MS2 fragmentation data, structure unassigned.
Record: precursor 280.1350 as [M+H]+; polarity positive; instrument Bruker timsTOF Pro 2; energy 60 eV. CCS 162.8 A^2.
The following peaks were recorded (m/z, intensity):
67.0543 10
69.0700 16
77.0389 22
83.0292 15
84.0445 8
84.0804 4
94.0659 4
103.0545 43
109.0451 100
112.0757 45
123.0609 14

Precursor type [M+H]+; M(neutral) = 280.1350 - 1.0073 = 279.1277 Da.
Only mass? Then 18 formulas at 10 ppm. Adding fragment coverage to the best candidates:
C8H18FN7OS -0.1 ppm, 85%
C15H18FNO3 +2.3 ppm, 100%
C9H19FN5O2P +6.0 ppm, 85%
C13H15F2N5 -6.6 ppm, 100%
C8H15F2N7O2 +7.9 ppm, 85%
Fragment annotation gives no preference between C15H18FNO3 and C13H15F2N5; C15H18FNO3 is the formula (+2.3 ppm, RDBE 7).
Explained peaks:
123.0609 C8H8F+, loss of C7H11NO3
112.0757 C6H10NO+, loss of C9H9FO2
109.0451 C7H6F+, loss of C8H13NO3; fluorobenzyl
103.0545 C8H7+, loss of C7H12FNO3
84.0804 C5H10N+, loss of C10H9FO3
84.0445 C4H6NO+, loss of C11H13FO2
77.0389 C6H5+, loss of C9H14FNO3; phenyl
69.0700 C5H9+, loss of C10H10FNO3
67.0543 C5H7+, loss of C10H12FNO3
Final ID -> O=C(CCc1ccc(F)cc1)NC1CCC(C(=O)O)C1 | C15H18FNO3
